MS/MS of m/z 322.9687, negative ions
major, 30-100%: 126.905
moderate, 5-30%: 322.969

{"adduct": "[M-H]-", "formula": "C12H9IN2O", "smiles": "c1ccc(I)cc1C(=O)Nc1cccnc1", "name": "3-iodo-N-(pyridin-3-yl)benzamide", "instrument": "Orbitrap ID-X, MSn scans merged into one pseudo-MS2", "collision_energy": "stepped or merged NCE 20/40/45/60"}
